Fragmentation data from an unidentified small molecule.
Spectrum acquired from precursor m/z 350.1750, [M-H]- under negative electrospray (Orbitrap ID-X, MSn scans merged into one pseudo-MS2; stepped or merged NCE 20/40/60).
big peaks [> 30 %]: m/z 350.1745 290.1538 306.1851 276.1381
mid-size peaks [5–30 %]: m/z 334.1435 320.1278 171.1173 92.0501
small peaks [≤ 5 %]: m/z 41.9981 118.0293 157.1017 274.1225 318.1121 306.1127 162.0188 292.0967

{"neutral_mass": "351.1834", "precursor_ion": "C22H24NO3-", "fragments": "334.1435 C21H20NO3-, 320.1278 C20H18NO3-, 306.1851 C21H24NO-, 290.1538 C20H20NO-, 276.1381 C19H18NO-, 171.1173 C13H15-, 92.0501 C6H6N-, 41.9981 CNO-", "neutral_losses": "CO2 (carbon dioxide) to 306.1851", "diagnostic_ions": "41.9981 = cyanate", "formula": "C22H25NO3", "rdbe": "11", "class": "Benzene and substituted derivatives / Anilides", "groups": "carboxylic acid; amide; benzene ring", "smiles": "O=C(O)c1ccc(NC(=O)c2ccc3c(c2)C(C)(C)CCC3(C)C)cc1"}
